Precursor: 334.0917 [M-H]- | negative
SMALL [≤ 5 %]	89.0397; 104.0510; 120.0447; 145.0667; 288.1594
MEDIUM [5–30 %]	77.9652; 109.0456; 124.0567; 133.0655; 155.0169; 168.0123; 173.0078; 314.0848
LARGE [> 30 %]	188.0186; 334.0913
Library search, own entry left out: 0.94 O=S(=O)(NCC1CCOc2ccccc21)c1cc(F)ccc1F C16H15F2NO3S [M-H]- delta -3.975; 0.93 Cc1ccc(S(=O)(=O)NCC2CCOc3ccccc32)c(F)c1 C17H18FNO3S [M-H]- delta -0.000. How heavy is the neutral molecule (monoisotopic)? 335.0991. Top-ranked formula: C17H18FNO3S. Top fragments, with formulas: 314.0848 C17H16NO3S-; 188.0186 C7H7FNO2S-; 173.0078 C7H6FO2S-; 133.0655 C9H9O-; 109.0456 C7H6F-. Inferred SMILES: c1(S(=O)(=O)NCC2CCOc3ccccc32)c(C)cccc1F. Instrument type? Bruker timsTOF Pro 2. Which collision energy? stepped 20/40/60 eV. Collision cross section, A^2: 178.1.
